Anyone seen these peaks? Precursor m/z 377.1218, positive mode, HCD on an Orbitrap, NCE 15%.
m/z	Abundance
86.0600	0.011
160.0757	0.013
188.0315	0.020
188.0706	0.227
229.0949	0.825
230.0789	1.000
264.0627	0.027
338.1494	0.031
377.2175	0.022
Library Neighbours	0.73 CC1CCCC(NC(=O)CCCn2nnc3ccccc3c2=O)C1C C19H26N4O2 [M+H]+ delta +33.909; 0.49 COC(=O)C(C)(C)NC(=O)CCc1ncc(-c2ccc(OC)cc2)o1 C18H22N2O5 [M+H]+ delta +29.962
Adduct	[M+H]+
Candidate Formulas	C18H15F3N4O2 (-0.5 ppm), C23H18ClFN2 (+0.7 ppm), C12H21Cl2F3N6 (-3.1 ppm); 67 CHNOPSFCl formulas within 5 ppm
Formula	C18H15F3N4O2
Fragments	230.0789 C11H11F3NO+
Smiles	O=C(CCCn1nnc2ccccc2c1=O)Nc1ccc(C(F)(F)F)cc1
